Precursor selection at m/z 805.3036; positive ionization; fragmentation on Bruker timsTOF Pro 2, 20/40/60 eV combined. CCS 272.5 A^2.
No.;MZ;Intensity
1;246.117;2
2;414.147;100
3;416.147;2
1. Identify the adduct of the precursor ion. [2M+Na]+
2. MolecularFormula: C19H25N3O4S
